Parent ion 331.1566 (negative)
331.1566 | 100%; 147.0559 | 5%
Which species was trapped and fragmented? [M-H]-
neutral_monoisotopic_mass: 332.1637
Q: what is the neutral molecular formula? C20H20N4O
Annotate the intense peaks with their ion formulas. 147.0559 C8H7N2O-
Structure, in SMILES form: c1cc(C)cc2nc(N3CCC(c4nc5ccccc5[nH]4)CC3)oc12
MS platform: Orbitrap ID-X
Energy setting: NCE 20%
